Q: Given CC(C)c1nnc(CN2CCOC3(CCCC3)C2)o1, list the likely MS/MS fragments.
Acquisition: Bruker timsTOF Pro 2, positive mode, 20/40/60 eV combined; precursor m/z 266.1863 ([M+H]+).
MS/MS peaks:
74.0601 3 C3H8NO+
79.0543 4 C6H7+
81.0700 9 C6H9+
86.0601 2 C4H8NO+
124.1125 4 C8H14N+
154.1234 100 C9H16NO+
168.1133 2 C8H14N3O+
266.1867 7 C14H24N3O2+
